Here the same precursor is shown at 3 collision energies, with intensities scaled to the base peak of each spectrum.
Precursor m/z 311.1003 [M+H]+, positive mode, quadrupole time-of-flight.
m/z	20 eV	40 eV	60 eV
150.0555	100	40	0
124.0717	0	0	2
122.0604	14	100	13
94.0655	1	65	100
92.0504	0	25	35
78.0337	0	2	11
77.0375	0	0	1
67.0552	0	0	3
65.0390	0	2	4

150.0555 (C8H8NO2+) dominates at low energy and 94.0655 (C6H8N+) at high energy.
{"formula": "C15H13F3N2O2", "smiles": "Cc1ccc(OCC(=O)Nc2ccccc2C(F)(F)F)nc1"}
